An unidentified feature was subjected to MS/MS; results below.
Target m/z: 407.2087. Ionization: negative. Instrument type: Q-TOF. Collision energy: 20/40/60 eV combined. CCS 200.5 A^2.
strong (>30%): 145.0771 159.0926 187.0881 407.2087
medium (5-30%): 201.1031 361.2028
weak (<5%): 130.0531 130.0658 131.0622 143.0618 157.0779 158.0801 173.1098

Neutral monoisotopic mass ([M+HCOO]-): 407.2087 - 44.9982 = 362.2105 Da
Elemental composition C22H26N4O (-0.5 ppm, RDBE 12), picked from 38 formulas within 10 ppm.
Main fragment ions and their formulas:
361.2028 C22H25N4O-, loss of formic acid from the adduct (CH2O2)
201.1031 C12H13N2O-, loss of C11H14N2O2
187.0881 C11H11N2O-, loss of C12H16N2O2
159.0926 C10H11N2-, loss of C13H16N2O3
145.0771 C9H9N2-, loss of C14H18N2O3
143.0618 C9H7N2-, loss of C14H20N2O3
Substructure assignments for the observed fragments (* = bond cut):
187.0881 *C(O)Cn1cnc2cc(C)c(C)cc21
145.0771 *n1cnc2cc(C)c(C)cc21
143.0618 *n1cnc2cc(C)c(C)cc21
Best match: CCCc1nc2ccccc2n1CC(O)Cn1cnc2cc(C)c(C)cc21 [C22H26N4O]
